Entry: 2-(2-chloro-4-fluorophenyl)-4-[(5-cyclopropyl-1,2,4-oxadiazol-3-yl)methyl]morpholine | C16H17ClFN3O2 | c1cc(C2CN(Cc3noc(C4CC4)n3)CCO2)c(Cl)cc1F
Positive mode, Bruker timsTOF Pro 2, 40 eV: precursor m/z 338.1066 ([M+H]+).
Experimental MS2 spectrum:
228.059 (938) = C11H12ClFNO+
198.049 (999) = C10H10ClFN+
192.083 (78) = C11H11FNO+
182.018 (66) = C9H6ClFN+
169.019 (113)
163.080 (220) = C10H10FN+
162.072 (483) = C10H9FN+
157.023 (259) = C8H7ClF+
148.057 (242) = C9H7FN+
143.006 (355) = C7H5ClF+
137.016 (59)
136.056 (81) = C8H7FN+
CCS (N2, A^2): 178.1
